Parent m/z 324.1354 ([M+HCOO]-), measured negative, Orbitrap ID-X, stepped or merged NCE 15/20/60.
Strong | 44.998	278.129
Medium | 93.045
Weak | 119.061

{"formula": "C17H17N3O", "fragments": "278.129 C17H16N3O-", "class": "Organoheterocyclic compounds > Indoles and derivatives > N-alkylindoles", "groups": "ketone, benzene ring, indole, imidazole", "smiles": "Cn1cc(C(=O)C2CCc3nc[nH]c3C2)c2ccccc21", "name": "Ramosetron"}
